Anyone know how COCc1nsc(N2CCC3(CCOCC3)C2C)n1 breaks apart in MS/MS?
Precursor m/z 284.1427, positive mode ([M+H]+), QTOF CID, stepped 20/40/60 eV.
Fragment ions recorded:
tall (above 30% of base peak): 252.1172	284.1433. medium (5-30%): 71.9904	95.0859	154.1234	212.0984	237.0933. short (below 5%): 77.0388	79.0543	81.0701	91.0544	93.0701	135.0902	179.1186	186.0953.
Collision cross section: 165.1
